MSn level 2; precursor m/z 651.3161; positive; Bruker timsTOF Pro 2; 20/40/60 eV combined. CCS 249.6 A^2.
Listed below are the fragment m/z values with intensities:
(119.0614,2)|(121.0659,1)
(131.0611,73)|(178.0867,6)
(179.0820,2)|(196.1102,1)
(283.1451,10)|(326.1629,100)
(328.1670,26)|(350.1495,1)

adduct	[2M+H]+
formula	C17H19N5O2
smiles	CC1Cc2c(C(=O)NCc3ccc4[nH]cnc4c3)n[nH]c2C(C)O1
